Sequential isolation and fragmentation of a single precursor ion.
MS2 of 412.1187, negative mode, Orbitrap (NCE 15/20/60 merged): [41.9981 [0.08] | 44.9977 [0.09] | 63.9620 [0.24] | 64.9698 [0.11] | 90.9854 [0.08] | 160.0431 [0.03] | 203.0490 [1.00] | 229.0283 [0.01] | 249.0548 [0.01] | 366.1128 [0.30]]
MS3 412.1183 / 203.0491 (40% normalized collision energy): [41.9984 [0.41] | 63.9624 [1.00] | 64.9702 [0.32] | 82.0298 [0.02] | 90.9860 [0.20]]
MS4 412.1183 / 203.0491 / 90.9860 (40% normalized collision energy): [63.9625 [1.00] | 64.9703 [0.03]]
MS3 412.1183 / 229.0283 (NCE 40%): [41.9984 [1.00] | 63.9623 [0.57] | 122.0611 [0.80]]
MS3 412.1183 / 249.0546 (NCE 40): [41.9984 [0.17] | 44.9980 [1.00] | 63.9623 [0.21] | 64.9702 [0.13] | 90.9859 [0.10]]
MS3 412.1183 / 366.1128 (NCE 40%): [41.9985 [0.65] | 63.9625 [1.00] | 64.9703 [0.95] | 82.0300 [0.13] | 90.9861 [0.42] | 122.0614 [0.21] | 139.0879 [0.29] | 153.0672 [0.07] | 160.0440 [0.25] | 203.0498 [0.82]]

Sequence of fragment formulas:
C17H22N3O7S-, minus C10H11NO4 gives C7H11N2O3S-, minus C5H8N2O gives C2H3O2S-
C17H22N3O7S-, minus C9H13NO3 gives C8H9N2O4S-
C17H22N3O7S-, minus CH2O2 gives C16H20N3O5S-
{"adduct": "[M+HCOO]-", "formula": "C16H21N3O5S", "smiles": "COc1ccc(CNC(=O)N2CC3(C2)C(C(N)=O)CCS3(=O)=O)cc1", "name": "N2-[(4-methoxyphenyl)methyl]-5,5-dioxo-5lambda6-thia-2-azaspiro[3.4]octane-2,8-dicarboxamide"}
